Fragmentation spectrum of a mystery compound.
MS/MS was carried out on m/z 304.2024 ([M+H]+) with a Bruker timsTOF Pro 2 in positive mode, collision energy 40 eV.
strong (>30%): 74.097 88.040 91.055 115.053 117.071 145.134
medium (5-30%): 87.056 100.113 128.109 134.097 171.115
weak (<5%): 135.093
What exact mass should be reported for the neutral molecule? 303.1947
Which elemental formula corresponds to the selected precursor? C17H26N3O2+
Fragment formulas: 145.134 C7H17N2O+, 134.097 C9H12N+, 117.071 C9H9+, 91.055 C7H7+, 74.097 C4H12N+
Which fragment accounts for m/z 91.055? C7H7+
From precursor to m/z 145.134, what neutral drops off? C10H9NO
What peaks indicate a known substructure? 91.055 = benzyl/tropylium
Give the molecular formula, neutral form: C17H25N3O2
Rings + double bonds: 7
Which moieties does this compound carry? amide; urea; benzene ring
Structure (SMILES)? CCC(C)NC(=O)C(C)NC(=O)NC1CC1c1ccccc1
